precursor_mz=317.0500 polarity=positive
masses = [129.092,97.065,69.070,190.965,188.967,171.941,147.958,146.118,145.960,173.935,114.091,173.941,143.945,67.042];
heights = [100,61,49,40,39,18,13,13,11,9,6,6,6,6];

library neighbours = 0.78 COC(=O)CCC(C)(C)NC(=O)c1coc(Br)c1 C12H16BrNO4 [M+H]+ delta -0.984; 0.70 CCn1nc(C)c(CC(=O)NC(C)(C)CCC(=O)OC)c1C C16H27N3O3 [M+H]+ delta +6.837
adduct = [M+H]+
formula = C12H17BrN2O3
fragments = 129.092 C7H13O2+, 97.065 C6H9O+, 69.070 C5H9+
smiles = C(C)(C)(CCC(=O)OC)NC(=O)c1cc(Br)c[nH]1
instrument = Bruker timsTOF Pro 2
collision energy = 20/40/60 eV combined
ccs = 163.2
